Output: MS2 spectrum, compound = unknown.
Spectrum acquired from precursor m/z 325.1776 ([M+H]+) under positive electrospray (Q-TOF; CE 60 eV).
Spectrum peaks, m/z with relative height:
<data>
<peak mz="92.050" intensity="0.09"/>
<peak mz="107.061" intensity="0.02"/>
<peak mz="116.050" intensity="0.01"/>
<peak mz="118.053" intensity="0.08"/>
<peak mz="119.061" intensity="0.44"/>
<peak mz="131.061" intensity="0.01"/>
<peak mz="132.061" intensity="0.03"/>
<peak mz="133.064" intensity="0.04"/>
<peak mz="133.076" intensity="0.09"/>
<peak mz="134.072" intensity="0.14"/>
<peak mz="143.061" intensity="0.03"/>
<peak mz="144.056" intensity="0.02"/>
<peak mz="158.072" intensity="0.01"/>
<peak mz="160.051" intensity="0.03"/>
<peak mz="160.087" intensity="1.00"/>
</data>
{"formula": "C17H20N6O", "smiles": "CC(C(=O)Nc1nc2ccccc2n1C1CCCC1)n1cncn1", "name": "N-(1-cyclopentyl-1H-1,3-benzodiazol-2-yl)-2-(1H-1,2,4-triazol-1-yl)propanamide"}
